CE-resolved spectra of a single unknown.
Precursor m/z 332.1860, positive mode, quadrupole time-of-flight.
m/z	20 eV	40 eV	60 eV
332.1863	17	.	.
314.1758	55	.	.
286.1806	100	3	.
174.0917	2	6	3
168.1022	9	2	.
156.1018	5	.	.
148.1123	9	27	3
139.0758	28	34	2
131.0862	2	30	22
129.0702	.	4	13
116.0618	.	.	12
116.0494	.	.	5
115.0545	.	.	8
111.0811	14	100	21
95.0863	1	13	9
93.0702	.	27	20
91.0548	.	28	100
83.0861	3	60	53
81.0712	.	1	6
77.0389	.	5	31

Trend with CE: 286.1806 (C18H24NO2+) dominant early, 91.0548 (C7H7+) dominant late.
ADDUCT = [M+H]+
FORMULA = C19H25NO4
SMILES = CCC(CNC(=O)C12CCCC1OCC2)(C(=O)O)c1ccccc1
